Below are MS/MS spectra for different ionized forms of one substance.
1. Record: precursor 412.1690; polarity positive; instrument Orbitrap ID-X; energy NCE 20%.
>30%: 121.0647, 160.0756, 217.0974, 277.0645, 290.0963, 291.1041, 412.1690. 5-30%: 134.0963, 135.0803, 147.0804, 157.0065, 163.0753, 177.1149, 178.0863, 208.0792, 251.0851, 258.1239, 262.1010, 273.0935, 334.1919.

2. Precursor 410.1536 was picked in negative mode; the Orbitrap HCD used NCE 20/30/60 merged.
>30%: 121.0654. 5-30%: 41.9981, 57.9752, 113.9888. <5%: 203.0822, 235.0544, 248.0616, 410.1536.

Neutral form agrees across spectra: 411.1617 from 412.1690 as [M+H]+, 411.1609 from 410.1536 as [M-H]-.
Anyone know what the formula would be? C22H25N3O3S
Exercise: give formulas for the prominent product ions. from the [M-H]- precursor, 235.0544 C11H11N2O2S-; 121.0654 C8H9O-; 113.9888 C3H2N2OS-; 57.9752 CNS-; 41.9981 CNO-
Suggested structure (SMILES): Cc1cc(C)c(NC(=O)CSc2nnc(COc3c(C)cccc3C)o2)c(C)c1
